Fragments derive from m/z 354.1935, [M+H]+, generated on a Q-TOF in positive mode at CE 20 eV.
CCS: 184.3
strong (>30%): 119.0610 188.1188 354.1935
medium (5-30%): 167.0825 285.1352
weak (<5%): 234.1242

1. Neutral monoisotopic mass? 353.1852
2. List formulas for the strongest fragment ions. 188.1188 C11H14N3+; 167.0825 C8H11N2O2+; 119.0610 C7H7N2+
3. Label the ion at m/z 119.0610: C7H7N2+
4. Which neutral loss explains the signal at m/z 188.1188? C8H10N2O2
5. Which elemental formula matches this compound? C19H23N5O2
6. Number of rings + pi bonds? 11
7. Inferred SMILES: CC(=O)NCc1cc(OC2CCN(Cc3cc(C#N)n(C)c3)C2)ccn1
8. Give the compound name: N-{[4-({1-[(5-cyano-1-methyl-1H-pyrrol-3-yl)methyl]pyrrolidin-3-yl}oxy)pyridin-2-yl]methyl}acetamide
